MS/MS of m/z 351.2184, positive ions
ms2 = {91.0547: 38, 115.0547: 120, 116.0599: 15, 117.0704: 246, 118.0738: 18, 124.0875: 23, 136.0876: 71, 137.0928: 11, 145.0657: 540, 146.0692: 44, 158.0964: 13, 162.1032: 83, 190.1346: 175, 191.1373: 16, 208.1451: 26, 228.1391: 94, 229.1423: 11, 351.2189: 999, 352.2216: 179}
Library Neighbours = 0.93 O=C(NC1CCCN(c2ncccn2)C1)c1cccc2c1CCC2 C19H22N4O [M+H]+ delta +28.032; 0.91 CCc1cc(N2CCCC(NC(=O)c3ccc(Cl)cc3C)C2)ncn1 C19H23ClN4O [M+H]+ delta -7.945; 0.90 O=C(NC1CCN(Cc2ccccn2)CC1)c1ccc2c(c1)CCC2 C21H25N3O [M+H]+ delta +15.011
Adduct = [M+H]+
Formula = C21H26N4O
Fragments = 190.1346 C11H16N3+, 145.0657 C10H9O+, 117.0704 C9H9+
Groups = amide, benzene ring, piperidine, pyrimidine
Smiles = CCc1cc(N2CCCC(NC(=O)c3cccc4c3CCC4)C2)ncn1
Instrument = Bruker timsTOF Pro 2
Collision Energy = stepped 20/40/60 eV
Ccs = 185.6
